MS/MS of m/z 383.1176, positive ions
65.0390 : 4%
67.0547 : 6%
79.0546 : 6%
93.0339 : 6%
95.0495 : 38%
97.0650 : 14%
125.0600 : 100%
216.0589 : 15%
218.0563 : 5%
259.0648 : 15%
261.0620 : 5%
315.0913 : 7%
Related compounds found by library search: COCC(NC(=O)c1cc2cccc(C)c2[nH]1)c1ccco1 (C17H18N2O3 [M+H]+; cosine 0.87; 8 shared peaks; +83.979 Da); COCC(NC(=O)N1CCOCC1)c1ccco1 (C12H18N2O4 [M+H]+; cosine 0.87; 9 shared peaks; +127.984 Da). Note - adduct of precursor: [M+H]+. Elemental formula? C18H20ClFN2O4. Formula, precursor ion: C18H21ClFN2O4+. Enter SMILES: COCC(NC(=O)N1CCOC(c2ccc(F)c(Cl)c2)C1)c1ccco1. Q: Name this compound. 2-(3-chloro-4-fluorophenyl)-N-[1-(furan-2-yl)-2-methoxyethyl]morpholine-4-carboxamide. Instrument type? Bruker timsTOF Pro 2. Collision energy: 20/40/60 eV combined. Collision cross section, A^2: 189.4.
